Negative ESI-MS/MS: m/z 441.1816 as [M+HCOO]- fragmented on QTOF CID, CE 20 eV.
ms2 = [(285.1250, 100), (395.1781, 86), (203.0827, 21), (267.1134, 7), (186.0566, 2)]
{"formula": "C23H25FN2O3", "fragments": "395.1781 C23H24FN2O3-; 285.1250 C16H17N2O3-; 267.1134 C16H15N2O2-; 203.0827 C11H11N2O2-", "smiles": "CC(NC(=O)N1CCC(O)(Cc2ccc(F)cc2)CC1)c1cc2ccccc2o1"}
